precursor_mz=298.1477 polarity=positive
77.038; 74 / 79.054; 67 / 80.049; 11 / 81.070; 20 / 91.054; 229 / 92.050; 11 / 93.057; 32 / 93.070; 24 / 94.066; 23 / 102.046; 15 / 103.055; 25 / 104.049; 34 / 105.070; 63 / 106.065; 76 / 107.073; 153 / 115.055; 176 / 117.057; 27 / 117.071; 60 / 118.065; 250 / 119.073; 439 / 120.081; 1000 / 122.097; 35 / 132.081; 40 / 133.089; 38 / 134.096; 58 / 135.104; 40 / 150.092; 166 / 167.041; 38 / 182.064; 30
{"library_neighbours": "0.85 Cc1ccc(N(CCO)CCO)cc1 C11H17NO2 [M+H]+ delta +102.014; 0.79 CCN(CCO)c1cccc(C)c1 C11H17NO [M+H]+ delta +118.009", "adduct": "[M+H]+", "candidate_formulas": "C13H17F2N5O (+1.0 ppm), C15H23NO3S (+1.9 ppm), C11H23NO8 (-6.5 ppm); 20 CHNOPSFCl formulas within 10 ppm", "formula": "C15H23NO3S", "fragments": "120.081 C8H10N+; 119.073 C8H9N+; 118.065 C8H8N+", "groups": "aniline nitrogen; sulfonamide; benzene ring", "name": "N-(2-ethyl-6-methylphenyl)-1-(oxan-2-yl)methanesulfonamide", "smiles": "CCc1cccc(C)c1NS(=O)(=O)CC1CCCCO1", "instrument": "Bruker timsTOF Pro 2", "collision_energy": "60 eV", "ccs": "171.7"}
